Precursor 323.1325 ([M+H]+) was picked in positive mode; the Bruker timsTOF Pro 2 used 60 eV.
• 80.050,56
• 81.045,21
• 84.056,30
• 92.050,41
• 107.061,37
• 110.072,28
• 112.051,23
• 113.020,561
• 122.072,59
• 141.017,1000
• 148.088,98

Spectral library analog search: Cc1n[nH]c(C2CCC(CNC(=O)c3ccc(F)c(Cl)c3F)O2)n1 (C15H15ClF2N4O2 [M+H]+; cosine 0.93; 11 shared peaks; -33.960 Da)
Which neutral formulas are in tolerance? C15H16F2N4O2 (+3.4 ppm), C16H25Cl2FO (-4.4 ppm), C10H22F3N2O4P (-5.3 ppm), C11H22ClF3N2O3 (-5.8 ppm), C10H17ClF2N8 (+6.0 ppm); 48 CHNOPSFCl formulas within 10 ppm
Formula: C15H16F2N4O2
Write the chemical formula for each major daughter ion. 122.072 C6H8N3+, 113.020 C6H3F2+, 80.050 C5H6N+
RDB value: 9
Proper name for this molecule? 2,3-difluoro-N-{[(2R,5S)-5-(3-methyl-1H-1,2,4-triazol-5-yl)oxolan-2-yl]methyl}benzamide
Any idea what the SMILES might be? Cc1n[nH]c(C2CCC(CNC(=O)c3cccc(F)c3F)O2)n1
